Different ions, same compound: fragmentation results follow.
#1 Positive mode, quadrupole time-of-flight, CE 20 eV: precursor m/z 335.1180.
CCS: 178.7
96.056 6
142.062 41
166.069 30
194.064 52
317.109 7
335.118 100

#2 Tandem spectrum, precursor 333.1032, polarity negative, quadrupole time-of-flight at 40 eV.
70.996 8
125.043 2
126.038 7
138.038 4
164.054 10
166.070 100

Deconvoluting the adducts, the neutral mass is 334.1107 from 335.1180 as [M+H]+, 334.1105 from 333.1032 as [M-H]-.
- Best-fit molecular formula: C15H18N4O3S
- Top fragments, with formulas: from the [M-H]- precursor, 166.070 C9H12NS-; 164.054 C9H10NS-; 138.038 C7H8NS-; 126.038 C6H8NS-
- Suggested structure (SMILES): O=C(O)Cn1ccc(NC(=O)Cc2csc(C3CCCC3)n2)n1
